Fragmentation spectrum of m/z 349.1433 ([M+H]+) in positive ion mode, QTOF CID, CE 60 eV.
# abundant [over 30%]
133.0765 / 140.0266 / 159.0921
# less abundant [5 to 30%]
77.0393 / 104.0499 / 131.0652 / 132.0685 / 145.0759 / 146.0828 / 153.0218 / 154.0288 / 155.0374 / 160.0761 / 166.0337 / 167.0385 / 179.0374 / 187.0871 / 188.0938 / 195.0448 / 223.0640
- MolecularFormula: C17H21ClN4O2
- Structure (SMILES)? CCCCc1nc(CNc2cc(N3CCCC3=O)ccc2Cl)no1
